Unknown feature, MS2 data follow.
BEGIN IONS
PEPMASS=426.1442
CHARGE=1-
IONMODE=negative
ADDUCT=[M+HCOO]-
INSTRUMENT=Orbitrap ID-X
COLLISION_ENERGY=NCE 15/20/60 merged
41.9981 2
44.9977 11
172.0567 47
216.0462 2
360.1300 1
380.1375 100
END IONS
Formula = C19H19F4N3O
Smiles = O=C(NC1CCN(CC(F)(F)F)CC1)c1ccc(-c2cccc(F)c2)nc1
